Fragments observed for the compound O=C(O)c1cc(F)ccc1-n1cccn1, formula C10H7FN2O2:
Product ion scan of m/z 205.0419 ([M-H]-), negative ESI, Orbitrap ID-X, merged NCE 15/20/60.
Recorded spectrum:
up to 5%: 205.041 [C10H6FN2O2-]
5 to 30%: 40.019; 114.034; 161.051 [C9H6FN2-]
over 30%: 134.041
